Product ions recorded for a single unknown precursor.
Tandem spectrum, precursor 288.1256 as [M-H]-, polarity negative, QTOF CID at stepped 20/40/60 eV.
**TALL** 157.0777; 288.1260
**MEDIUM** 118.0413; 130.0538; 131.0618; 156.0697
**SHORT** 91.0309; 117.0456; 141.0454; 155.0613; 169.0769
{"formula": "C17H15N5", "smiles": "N#Cc1ccc(N2CCCC2c2nc3ccccc3[nH]2)nc1", "name": "6-[2-(1H-1,3-benzodiazol-2-yl)pyrrolidin-1-yl]pyridine-3-carbonitrile"}
